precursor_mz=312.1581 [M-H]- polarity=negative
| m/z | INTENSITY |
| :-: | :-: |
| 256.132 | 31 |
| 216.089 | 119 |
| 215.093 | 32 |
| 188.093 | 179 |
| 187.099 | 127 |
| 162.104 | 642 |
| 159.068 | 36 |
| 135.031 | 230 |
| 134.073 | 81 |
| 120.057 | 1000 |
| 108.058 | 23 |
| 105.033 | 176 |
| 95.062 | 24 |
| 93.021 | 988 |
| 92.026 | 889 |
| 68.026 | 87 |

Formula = C15H19N7O
Fragments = 120.057 C6H6N3-; 93.021 C3HN4-; 92.026 C4H2N3-
Rdbe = 10
Smiles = c1cc(C(=O)NC2(c3nnc[nH]3)CCC2)nc(N2CCCC2)n1
Instrument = Bruker timsTOF Pro 2
Collision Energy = 60 eV
Ccs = 180.5
